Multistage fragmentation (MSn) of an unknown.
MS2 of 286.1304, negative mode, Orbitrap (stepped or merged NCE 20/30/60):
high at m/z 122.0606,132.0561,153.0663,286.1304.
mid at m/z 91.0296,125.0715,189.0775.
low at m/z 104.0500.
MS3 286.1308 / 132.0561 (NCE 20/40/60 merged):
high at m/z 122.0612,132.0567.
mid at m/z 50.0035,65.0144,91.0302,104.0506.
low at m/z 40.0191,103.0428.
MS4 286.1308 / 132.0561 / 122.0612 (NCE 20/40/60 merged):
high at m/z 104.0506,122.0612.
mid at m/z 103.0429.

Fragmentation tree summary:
C14H16N5O2-, minus C7H10N2O2 gives C7H6N3-
{"adduct": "[M-H]-", "formula": "C14H17N5O2", "smiles": "O=C(CNC(=O)C1CCCN1)Nc1ccc2cn[nH]c2c1"}
